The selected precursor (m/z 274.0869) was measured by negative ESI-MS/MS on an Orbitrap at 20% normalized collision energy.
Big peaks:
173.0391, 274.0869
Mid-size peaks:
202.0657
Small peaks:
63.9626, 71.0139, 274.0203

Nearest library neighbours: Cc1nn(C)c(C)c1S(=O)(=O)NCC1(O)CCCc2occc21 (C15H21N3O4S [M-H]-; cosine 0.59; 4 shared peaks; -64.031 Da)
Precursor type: [M-H]-
Exact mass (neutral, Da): 275.0940
Formula: C10H17N3O4S
Which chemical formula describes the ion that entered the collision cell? C10H16N3O4S-
Identify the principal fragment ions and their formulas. 202.0657 C7H12N3O2S-, 173.0391 C6H9N2O2S-
Substructure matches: carboxylic acid, sulfonamide, imidazole
Structure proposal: CCn1cc(S(=O)(=O)N(C)C(C)C(=O)O)nc1C
